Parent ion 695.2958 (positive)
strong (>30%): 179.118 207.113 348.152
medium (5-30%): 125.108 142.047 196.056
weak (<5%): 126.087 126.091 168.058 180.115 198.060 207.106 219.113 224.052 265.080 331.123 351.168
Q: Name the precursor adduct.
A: [2M+H]+
Q: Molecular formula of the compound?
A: C18H19F2N3O2
Q: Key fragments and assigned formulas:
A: 348.152 C18H20F2N3O2+; 219.113 C12H15N2O2+; 207.113 C11H15N2O2+; 196.056 C10H8F2NO+; 179.118 C10H15N2O+; 125.108 C7H13N2+
Q: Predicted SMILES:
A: O=C1CC(c2nc(CC3CCCC3)no2)CN1c1c(F)cccc1F
Q: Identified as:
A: 4-[3-(cyclopentylmethyl)-1,2,4-oxadiazol-5-yl]-1-(2,6-difluorophenyl)pyrrolidin-2-one
Q: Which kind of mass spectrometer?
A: Bruker timsTOF Pro 2
Q: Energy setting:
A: 20/40/60 eV combined
Q: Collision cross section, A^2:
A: 260.2
